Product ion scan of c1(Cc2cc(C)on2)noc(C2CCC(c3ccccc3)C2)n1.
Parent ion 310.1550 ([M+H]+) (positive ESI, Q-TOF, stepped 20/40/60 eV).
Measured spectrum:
strong (>30%): 145.1019 91.0548
medium (5-30%): 310.1554 282.1607 264.1501 173.0967 110.0717
weak (<5%): 122.0718 117.0702
